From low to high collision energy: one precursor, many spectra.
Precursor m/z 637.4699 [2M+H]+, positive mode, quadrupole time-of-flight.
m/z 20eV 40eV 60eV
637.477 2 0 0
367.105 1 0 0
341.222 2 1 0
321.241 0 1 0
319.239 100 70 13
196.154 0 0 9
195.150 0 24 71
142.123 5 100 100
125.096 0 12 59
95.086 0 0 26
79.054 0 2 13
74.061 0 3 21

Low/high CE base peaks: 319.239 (C19H31N2O2+) / 142.123 (C8H16NO+).
Question: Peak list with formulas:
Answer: 319.239 C19H31N2O2+; 195.150 C11H19N2O+; 142.123 C8H16NO+; 125.096 C8H13O+; 95.086 C7H11+; 79.054 C6H7+; 74.061 C3H8NO+
Question: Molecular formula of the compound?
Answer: C19H30N2O2
Question: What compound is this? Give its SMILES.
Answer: O=C(NC1CCOC2(CCC2)C1)NC1CC2CC1C1CCCC21
Question: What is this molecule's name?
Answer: 3-{5-oxaspiro[3.5]nonan-8-yl}-1-{tricyclo[5.2.1.0,2,6]decan-8-yl}urea
